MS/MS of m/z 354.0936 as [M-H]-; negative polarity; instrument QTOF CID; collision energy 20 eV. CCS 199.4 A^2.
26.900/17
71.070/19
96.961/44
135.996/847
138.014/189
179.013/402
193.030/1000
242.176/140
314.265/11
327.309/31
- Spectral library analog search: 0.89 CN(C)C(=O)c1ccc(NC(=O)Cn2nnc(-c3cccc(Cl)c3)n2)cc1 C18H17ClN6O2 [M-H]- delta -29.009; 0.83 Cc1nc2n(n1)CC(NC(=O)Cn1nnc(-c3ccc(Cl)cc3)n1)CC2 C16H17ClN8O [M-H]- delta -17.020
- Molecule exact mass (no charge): 355.1011
- Elemental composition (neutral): C15H16ClF2N5O
- Main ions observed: 179.013 C7H4ClN4-
- What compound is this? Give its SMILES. O=C(Cn1nnc(-c2ccc(Cl)cc2)n1)NC1CCCC(F)(F)C1
- Library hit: 2-[5-(4-chlorophenyl)-2H-1,2,3,4-tetrazol-2-yl]-N-(3,3-difluorocyclohexyl)acetamide
